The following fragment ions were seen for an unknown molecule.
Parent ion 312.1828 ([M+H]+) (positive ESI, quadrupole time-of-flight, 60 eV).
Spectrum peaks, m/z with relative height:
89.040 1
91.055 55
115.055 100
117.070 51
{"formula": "C17H21N5O", "smiles": "NC(=O)c1ncn(C2CCCN(CC=Cc3ccccc3)C2)n1"}
